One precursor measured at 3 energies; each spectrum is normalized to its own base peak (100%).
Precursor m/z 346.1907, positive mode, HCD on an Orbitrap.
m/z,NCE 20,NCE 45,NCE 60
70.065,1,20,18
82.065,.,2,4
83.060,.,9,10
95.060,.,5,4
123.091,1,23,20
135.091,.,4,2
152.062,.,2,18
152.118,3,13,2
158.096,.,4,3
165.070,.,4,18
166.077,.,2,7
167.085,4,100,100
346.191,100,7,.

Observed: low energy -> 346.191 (C22H24N3O+) base peak; high energy -> 167.085 (C13H11+) base peak.
1. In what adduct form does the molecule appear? [M+H]+
2. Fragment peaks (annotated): 167.085 C13H11+, 165.070 C13H9+, 152.118 C8H14N3+, 123.091 C7H11N2+, 83.060 C4H7N2+, 70.065 C4H8N+
3. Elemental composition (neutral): C22H23N3O
4. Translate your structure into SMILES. Cc1nccn1CC1CN(C(=O)C(c2ccccc2)c2ccccc2)C1
